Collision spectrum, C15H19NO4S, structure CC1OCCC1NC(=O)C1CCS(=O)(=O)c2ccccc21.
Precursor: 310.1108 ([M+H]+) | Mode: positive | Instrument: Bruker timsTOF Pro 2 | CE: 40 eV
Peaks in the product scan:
high (>30%): 116.063	117.071	135.027	151.022	181.032. mid (5-30%): 91.055	115.055	163.022.
CCS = 164.6
